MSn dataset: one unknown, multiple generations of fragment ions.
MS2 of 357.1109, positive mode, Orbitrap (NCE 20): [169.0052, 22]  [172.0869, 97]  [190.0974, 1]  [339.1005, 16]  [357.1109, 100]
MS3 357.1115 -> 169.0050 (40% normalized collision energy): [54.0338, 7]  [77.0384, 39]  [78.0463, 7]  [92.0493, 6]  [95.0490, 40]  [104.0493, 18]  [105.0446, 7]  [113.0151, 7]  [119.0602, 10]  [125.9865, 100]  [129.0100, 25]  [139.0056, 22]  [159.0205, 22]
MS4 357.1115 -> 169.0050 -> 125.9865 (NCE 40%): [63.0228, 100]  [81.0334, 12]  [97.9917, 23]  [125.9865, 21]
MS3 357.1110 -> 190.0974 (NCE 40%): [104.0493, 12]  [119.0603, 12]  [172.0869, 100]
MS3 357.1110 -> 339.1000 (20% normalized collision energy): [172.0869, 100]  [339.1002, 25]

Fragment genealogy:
C18H18ClN4O2+ -(C10H12N4)-> C8H6ClO2+ -(C2H3O)-> C6H3ClO+
C18H18ClN4O2+ -(H2O)-> C18H16ClN4O+
ADDUCT: [M+H]+
FORMULA: C18H17ClN4O2
SMILES: COc1cc(Cl)cc(C(=O)NCCc2nc(-c3ccccc3)n[nH]2)c1
